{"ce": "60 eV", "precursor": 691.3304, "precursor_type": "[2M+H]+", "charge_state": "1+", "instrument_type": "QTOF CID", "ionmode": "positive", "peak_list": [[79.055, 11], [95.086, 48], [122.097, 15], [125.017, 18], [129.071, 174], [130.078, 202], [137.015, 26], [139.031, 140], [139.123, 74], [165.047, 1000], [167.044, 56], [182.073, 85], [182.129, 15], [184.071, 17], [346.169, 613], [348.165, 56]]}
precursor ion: C38H49Cl2N6O2+
formula: C19H24ClN3O
groups: nitrile, urea, benzene ring, aryl chloride
smiles: N#CC1CCC(CNC(=O)NC2CC(c3ccc(Cl)cc3)C2)CC1
